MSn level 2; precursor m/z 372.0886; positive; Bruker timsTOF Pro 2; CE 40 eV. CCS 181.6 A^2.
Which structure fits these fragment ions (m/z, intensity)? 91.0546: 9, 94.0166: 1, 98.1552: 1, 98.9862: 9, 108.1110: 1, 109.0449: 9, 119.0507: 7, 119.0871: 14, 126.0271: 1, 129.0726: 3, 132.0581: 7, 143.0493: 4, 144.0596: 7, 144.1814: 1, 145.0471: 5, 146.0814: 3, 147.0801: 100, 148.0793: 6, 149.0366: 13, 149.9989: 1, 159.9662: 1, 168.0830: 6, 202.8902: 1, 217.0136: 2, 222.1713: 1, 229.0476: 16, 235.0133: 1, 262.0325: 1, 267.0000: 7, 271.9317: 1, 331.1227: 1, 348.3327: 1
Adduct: [M+H]+
Formula: C17H16F3NO3S
Rdbe: 9
Smiles: O=S(=O)(NCC1CCOc2ccccc21)c1ccccc1C(F)(F)F
